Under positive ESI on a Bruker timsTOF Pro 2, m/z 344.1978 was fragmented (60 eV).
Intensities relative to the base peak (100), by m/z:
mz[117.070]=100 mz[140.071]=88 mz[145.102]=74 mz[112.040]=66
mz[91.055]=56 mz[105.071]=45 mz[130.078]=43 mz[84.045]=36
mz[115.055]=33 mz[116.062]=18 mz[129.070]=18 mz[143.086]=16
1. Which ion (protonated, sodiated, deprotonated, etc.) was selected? [M+H]+
2. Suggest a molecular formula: C19H25N3O3
3. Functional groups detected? imide; urea; benzene ring
4. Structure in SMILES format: O=C(NCCCN1C(=O)CCC1=O)NC1CCCCc2ccccc21
